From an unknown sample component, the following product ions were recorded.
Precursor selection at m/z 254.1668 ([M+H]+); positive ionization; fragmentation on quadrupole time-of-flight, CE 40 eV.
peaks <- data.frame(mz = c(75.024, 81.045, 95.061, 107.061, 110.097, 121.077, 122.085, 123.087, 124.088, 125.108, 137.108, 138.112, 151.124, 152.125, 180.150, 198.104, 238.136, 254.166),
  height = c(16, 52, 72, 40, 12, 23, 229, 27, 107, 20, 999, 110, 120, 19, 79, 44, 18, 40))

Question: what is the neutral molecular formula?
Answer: C13H20FN3O
Question: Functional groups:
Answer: amide; pyrazole
Question: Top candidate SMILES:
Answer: CC(C)(C)c1cc2n(n1)CCN(C(=O)CCF)C2
Question: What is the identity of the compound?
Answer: 1-{2-tert-butyl-4H,5H,6H,7H-pyrazolo[1,5-a]pyrazin-5-yl}-3-fluoropropan-1-one
